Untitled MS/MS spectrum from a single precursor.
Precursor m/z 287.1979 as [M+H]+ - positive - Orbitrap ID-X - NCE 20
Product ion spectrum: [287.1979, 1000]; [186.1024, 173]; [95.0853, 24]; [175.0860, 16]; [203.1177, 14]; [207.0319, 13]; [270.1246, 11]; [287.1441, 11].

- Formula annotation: C15H22N6
- Structure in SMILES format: Cc1nc(C2CCCN(c3cc(C(C)C)ncn3)C2)n[nH]1
